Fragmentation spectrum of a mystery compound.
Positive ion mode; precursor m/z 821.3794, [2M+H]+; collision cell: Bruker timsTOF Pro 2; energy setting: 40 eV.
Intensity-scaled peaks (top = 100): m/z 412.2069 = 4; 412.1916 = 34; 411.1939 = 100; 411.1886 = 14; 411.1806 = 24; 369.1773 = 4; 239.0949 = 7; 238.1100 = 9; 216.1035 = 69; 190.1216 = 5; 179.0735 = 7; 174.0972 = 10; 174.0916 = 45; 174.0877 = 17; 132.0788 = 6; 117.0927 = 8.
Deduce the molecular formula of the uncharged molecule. C23H26N2O5. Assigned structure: CC(=O)N1CCc2ccccc2C1CC(=O)NCCc1ccc(OCC(=O)O)cc1.
